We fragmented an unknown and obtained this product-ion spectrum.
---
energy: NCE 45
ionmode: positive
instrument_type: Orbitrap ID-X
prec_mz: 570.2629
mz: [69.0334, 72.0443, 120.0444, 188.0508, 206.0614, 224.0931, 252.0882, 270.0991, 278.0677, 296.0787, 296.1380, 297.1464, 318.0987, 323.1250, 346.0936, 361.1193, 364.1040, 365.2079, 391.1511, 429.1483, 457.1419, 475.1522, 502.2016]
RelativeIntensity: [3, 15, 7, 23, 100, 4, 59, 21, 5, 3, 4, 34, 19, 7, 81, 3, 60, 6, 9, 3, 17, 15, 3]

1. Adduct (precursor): [M+H]+
2. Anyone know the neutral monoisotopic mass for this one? 569.2551
3. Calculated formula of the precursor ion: C31H33FN7O3+
4. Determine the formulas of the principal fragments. 297.1464 C15H17N6O+; 206.0614 C11H9FNO2+; 188.0508 C11H7FNO+
5. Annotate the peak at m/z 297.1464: C15H17N6O+
6. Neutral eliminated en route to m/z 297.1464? C16H16FNO2
7. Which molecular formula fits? C31H32FN7O3
8. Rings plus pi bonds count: 19
9. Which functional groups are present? amide, aniline nitrogen, benzene ring, pyrimidine, aryl fluoride
10. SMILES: CN(C)C(=O)c1cc2cnc(Nc3ccc(NC(=O)C4(C(=O)Nc5ccc(F)cc5)CC4)cc3)nc2n1C1CCCC1
11. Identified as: CDK9-IN-8
